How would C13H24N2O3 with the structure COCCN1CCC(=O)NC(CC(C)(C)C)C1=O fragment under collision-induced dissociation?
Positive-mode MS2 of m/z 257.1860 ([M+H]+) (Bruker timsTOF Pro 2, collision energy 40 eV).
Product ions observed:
s >30%: m/z 88.076, 126.055
m 5-30%: m/z 100.112, 98.061, 154.123
w <5%: m/z 225.160, 154.075, 86.060, 111.081, 70.029, 72.045
Collision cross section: 240.6
